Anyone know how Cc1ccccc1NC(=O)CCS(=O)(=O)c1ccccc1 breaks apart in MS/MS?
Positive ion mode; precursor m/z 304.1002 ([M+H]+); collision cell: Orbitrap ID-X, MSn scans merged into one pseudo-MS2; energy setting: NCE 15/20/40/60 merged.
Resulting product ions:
MINOR [≤ 5 %]: 44.9793 [CHS+] 65.0385 81.0333 93.0571 [C6H7N+] 120.0805 [C8H10N+] 144.0806 [C10H10N+]
MODERATE [5–30 %]: 51.0229 53.0385 55.0177 [C3H3O+] 77.0384 [C6H5+] 91.0541 [C7H7+] 95.0490 108.0806 [C7H10N+] 162.0913 [C10H12NO+] 304.1002 [C16H18NO3S+]
MAJOR [> 30 %]: 97.0104 [C5H5S+] 125.0054 [C6H5OS+] 197.0267 [C9H9O3S+]
